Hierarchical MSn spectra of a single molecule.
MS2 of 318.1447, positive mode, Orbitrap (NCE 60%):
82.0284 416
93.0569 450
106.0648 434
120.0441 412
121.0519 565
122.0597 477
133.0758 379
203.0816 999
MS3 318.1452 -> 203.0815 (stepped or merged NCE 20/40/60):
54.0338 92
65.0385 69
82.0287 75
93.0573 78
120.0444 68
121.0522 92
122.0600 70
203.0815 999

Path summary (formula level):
C16H20N3O4+ -(C5H9NO2)-> C11H11N2O2+
{"adduct": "[M+H]+", "formula": "C16H19N3O4", "smiles": "Cc1cc(-n2c(C)cc(C(=O)N3CCCC3C(=O)O)c2C)no1"}
